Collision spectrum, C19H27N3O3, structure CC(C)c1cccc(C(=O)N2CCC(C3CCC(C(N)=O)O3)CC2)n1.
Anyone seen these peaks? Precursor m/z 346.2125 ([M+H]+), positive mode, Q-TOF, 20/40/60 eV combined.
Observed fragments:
{"moz": [346.2129, 301.1918, 177.1027, 148.0765, 120.0817, 93.0706, 91.0549, 77.0389],
 "ab": [100, 6, 8, 8, 51, 26, 11, 9],
 "ann": ["C19H28N3O3+", "C18H25N2O2+", "C10H13N2O+", "C9H10NO+", "C8H10N+", "C7H9+", "C7H7+", "C6H5+"]}
CCS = 177.7
